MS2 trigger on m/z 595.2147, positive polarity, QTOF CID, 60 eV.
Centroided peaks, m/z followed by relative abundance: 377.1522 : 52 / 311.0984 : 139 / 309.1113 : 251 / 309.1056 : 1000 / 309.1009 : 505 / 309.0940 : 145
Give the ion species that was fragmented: [2M+Na]+. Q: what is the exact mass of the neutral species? 286.1140. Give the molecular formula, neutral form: C16H18N2OS.
